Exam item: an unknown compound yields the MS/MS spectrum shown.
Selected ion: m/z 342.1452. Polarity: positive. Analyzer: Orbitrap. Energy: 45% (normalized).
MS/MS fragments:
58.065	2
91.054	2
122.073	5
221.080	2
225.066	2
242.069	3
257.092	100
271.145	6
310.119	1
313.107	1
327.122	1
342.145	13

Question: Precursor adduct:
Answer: [M+H]+
Question: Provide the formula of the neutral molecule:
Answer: C18H19N3O4
Question: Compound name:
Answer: AUT1
Question: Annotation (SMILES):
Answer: CCC1NC(=O)N(c2ccc(Oc3ccc(C)c(OC)c3)nc2)C1=O
